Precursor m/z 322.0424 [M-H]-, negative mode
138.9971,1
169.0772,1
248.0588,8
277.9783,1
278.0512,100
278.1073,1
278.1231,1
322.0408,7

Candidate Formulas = C11H17NO6S2 (-0.2 ppm), C14H14ClN3O2S (+0.5 ppm), C9H17ClF2NO5P (-1.3 ppm), C9H9ClF3N7O (-3.9 ppm); 42 CHNOPSFCl formulas within 5 ppm
Formula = C14H14ClN3O2S
Rdbe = 9
Name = Pirinixic acid
Smiles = n1c(Nc2cccc(C)c2C)cc(Cl)nc1SCC(=O)O
Instrument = Orbitrap ID-X
Collision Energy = 15% (normalized)
